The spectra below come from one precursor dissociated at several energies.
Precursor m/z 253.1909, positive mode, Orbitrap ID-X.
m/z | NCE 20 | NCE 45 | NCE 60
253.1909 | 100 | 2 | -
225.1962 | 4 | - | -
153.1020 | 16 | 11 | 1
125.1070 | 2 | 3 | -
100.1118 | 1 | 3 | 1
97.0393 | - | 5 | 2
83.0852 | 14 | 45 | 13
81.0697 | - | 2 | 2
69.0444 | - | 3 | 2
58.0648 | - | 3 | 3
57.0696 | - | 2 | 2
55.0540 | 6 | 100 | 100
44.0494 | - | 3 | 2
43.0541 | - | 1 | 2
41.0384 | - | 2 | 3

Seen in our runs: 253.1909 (C14H25N2O2+) tops the low-energy scan, 55.0540 (C4H7+) tops the high-energy scan.
adduct	[M+H]+
fragments	153.1020 C8H13N2O+, 83.0852 C6H11+, 55.0540 C4H7+
formula	C14H24N2O2
smiles	O1CC(CC(C)C)N=C1C1=NC(CC(C)C)CO1
name	(4R,4'R)-4,4'-Diisobutyl-4,4',5,5'-tetrahydro-2,2'-bioxazole
